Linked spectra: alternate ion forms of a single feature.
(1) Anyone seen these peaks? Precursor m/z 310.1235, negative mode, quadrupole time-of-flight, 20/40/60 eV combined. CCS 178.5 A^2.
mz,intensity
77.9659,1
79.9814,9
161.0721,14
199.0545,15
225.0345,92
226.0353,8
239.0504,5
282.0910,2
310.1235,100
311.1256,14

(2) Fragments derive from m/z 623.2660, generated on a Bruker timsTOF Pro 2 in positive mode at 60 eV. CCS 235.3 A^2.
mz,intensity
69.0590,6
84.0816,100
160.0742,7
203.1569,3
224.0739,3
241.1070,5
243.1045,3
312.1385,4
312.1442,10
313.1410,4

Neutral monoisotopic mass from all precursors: 311.1308 from 310.1235 as [M-H]-; 311.1294 from 623.2660 as [2M+H]+.
Give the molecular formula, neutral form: C14H21N3O3S. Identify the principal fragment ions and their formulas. from the [2M+H]+ precursor, 160.0742 C10H10NO+; 84.0816 C5H10N+; 69.0590 C4H7N+. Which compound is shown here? 2-[cyclopropyl(methyl)amino]-N-(2,3-dimethyl-5-sulfamoylphenyl)acetamide. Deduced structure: Cc1cc(S(N)(=O)=O)cc(NC(=O)CN(C)C2CC2)c1C.
